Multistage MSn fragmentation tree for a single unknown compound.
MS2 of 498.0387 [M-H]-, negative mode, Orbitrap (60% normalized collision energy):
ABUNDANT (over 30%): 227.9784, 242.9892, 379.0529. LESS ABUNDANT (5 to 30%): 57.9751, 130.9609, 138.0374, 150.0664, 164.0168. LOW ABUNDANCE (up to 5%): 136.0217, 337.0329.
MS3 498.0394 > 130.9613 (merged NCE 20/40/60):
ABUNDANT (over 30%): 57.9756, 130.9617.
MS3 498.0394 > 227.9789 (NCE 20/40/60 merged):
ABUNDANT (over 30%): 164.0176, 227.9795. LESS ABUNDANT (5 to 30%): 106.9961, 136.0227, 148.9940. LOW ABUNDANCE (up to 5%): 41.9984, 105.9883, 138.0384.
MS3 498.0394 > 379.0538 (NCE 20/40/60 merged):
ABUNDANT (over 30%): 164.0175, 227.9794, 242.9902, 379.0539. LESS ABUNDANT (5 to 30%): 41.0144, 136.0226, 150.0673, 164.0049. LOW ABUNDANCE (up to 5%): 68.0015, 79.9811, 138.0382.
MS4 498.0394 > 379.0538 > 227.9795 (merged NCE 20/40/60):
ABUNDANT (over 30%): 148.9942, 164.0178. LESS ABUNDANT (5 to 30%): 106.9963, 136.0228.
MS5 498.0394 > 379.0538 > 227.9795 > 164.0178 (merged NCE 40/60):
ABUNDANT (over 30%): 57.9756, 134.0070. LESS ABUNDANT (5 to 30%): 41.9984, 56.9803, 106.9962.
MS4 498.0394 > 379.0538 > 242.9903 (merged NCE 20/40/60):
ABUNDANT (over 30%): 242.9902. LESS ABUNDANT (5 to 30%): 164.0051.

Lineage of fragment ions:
C18H20N5O4S4- -(C16H19N2O4S2)-> C2HN3S2-
C18H20N5O4S4- -(C10H14N4OS2)-> C8H6NO3S2-
FORMULA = C18H21N5O4S4
SMILES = C1CC(C(=O)Nc2nnc(SCC)s2)CCN1S(=O)(=O)c1ccc2c(c1)sc(=O)n2C
